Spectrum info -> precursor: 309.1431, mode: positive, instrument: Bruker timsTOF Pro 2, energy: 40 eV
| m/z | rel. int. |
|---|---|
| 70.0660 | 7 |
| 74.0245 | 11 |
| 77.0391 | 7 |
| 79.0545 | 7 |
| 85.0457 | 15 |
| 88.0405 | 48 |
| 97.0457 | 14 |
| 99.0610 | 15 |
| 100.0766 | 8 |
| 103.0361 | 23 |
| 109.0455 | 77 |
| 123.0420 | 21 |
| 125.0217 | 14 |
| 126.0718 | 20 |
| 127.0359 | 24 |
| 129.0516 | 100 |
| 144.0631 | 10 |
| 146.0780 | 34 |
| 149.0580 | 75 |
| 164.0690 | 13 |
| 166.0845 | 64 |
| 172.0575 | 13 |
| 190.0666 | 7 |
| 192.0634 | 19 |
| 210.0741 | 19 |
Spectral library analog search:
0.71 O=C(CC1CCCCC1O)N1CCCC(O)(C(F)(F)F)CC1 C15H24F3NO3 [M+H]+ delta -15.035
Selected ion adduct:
[M+H]+
Anyone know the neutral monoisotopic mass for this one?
308.1348
Chemical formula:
C13H19F3N2O3
Product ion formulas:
166.0845 C7H11F3N+, 149.0580 C7H8F3+, 146.0780 C7H10F2N+, 129.0516 C4H8F3O+, 109.0455 C4H7F2O+
Enter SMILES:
O=C(NC1C2COCC21)N1CCCC(O)(C(F)(F)F)CC1
